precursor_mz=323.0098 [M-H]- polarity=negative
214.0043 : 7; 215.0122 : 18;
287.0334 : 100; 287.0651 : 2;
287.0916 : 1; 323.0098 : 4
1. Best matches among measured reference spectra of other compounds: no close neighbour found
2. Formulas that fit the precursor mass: C17H6F2N2OS (+0.6 ppm), C12H4N8O2S (-2.2 ppm), C13H10Cl2N4O2 (-3.1 ppm), C16H5FN2O5 (-3.6 ppm), C11H9Cl2F3N4 (+4.4 ppm); 54 CHNOPSFCl formulas within 5 ppm
3. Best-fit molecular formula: C13H10Cl2N4O2
4. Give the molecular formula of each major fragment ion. 287.0334 C13H8ClN4O2-; 215.0122 C10H4ClN4-; 214.0043 C10H3ClN4-
5. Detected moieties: ester, nitrile, benzene ring, pyrazole, aryl chloride
6. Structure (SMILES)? CCOC(=O)c1nn(-c2ccc(Cl)cc2Cl)c(N)c1C#N
7. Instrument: Orbitrap ID-X
8. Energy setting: 20% (normalized)
